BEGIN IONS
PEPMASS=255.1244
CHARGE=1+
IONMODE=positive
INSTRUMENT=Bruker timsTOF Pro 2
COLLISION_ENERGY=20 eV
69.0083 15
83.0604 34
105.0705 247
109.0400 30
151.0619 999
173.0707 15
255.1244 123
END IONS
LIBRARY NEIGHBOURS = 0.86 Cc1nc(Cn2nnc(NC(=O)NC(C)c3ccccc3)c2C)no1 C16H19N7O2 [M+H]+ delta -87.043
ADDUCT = [M+H]+
FORMULA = C14H14N4O
FRAGMENTS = 151.0619 C6H7N4O+, 105.0705 C8H9+, 83.0604 C4H7N2+
SMILES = Cc1ccc(Cc2noc(-c3ccnn3C)n2)cc1
